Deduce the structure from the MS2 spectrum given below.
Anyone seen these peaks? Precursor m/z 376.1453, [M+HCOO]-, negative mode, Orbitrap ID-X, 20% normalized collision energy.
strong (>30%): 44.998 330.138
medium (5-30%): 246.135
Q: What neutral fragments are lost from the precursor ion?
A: CH2O2 (formic acid from the adduct) to 330.138
Q: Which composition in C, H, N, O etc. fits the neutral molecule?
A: C16H21N5OS
Q: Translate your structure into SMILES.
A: Cc1nc(NCCNC(=O)c2cccs2)cc(N2CCCC2)n1
